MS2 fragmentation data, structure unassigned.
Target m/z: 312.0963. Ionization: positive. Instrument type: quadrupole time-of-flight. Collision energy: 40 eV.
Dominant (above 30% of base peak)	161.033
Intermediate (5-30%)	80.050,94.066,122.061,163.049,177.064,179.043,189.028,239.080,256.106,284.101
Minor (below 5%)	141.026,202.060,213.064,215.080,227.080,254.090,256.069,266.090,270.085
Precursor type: [M+H-NH3]+
Suggest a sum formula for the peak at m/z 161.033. C6H4F3N2+
Losses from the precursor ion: CO (carbon monoxide) to 284.101
Candidate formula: C14H15F3N4O2
Functional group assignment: amide; piperidine; pyrimidine; trifluoromethyl
In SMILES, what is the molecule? C1CCN(C(=O)c2nc(C)cc(C(F)(F)F)n2)C2(C(N)=O)CC12
